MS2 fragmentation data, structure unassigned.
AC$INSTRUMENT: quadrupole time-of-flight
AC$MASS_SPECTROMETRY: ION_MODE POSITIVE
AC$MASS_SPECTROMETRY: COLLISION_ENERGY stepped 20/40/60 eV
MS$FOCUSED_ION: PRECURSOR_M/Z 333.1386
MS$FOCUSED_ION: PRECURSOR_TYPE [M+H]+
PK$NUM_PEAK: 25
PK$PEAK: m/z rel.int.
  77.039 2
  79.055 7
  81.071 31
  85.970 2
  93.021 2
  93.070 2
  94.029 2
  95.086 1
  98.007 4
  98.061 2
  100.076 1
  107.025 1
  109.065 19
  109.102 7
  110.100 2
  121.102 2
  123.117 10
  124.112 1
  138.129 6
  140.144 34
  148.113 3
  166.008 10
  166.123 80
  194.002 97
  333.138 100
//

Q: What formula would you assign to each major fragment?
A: 194.002 C7H4N3O2S+; 166.123 C10H16NO+; 140.144 C9H18N+; 109.065 C7H9O+; 81.071 C6H9+
Q: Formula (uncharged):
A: C16H20N4O2S
Q: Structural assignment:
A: CC1CN(C(=O)Nc2nnc(-c3ccco3)s2)C2CCCCC12
